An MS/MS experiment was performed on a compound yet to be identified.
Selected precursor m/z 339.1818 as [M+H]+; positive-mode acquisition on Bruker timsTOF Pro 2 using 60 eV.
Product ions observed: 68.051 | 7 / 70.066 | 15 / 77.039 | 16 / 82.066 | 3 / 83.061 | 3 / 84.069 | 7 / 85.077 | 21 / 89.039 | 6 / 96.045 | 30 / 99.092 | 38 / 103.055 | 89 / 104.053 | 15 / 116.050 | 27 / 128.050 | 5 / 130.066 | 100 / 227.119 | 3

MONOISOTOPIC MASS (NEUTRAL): 338.1743. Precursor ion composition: C19H23N4O2+. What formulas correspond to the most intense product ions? 130.066 C9H8N+; 116.050 C8H6N+; 103.055 C8H7+; 99.092 C5H11N2+; 96.045 C5H6NO+. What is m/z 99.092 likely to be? C5H11N2+. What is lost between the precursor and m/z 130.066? C10H15N3O2. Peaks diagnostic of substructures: 77.039 = phenyl. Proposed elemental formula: C19H22N4O2. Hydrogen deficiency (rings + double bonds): 11. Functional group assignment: amide, tertiary amine, nitrile, benzene ring, piperazine. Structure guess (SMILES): Cc1cc(CN2CCN(C(=O)CCc3ccc(C#N)cc3)CC2)on1. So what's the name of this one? 4-(3-{4-[(3-methyl-1,2-oxazol-5-yl)methyl]piperazin-1-yl}-3-oxopropyl)benzonitrile.
